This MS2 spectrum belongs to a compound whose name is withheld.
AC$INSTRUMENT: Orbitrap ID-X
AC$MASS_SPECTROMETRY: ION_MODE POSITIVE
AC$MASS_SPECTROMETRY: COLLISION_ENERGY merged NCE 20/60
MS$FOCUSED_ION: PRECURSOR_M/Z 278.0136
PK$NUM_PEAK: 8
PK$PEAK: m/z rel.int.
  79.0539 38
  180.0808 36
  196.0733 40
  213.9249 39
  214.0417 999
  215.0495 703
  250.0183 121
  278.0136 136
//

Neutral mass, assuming [M+H-H2O]+: 278.0136 + 17.0033 = 295.0169 Da.
Candidates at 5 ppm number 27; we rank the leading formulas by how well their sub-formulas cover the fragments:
C5H13Cl2FN5O2P +0.3 ppm, 96%
C14H11Cl2NO2 +0.7 ppm, 96%
C13H11ClNO3P +1.3 ppm, 96%
Equal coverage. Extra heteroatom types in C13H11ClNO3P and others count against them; C14H11Cl2NO2 stands (+0.7 ppm, RDBE 9).
Product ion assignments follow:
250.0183 C13H10Cl2N+, loss of carbon monoxide (CO)
215.0495 C13H10ClN+, loss of CClO
214.0417 C13H9ClN+, loss of CHClO
180.0808 C13H10N+, loss of CCl2O
79.0539 C6H7+, loss of C8H3Cl2NO
Substructures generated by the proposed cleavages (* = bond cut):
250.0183 *Cc1ccccc1Nc1c(Cl)cccc1Cl
79.0539 *c1ccccc1*
Answer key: diclofenac (C14H11Cl2NO2); SMILES O=C(O)Cc1ccccc1Nc1c(Cl)cccc1Cl
Which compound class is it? Halobenzenes
